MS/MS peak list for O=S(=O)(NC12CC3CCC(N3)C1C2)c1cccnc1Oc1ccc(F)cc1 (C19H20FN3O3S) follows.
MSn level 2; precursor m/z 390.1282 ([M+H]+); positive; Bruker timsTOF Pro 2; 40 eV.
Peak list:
{"mass_to_charge": [390.130,347.086,254.017,252.013,236.018,188.051,160.056,126.001,122.097,121.089,120.081,106.067,105.070,96.082,94.065,82.065,80.050,79.054,70.065,68.050], "intensity": [17,16,13,98,9,100,11,25,33,24,17,11,24,10,61,38,21,9,9,20]}
CCS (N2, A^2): 193.0
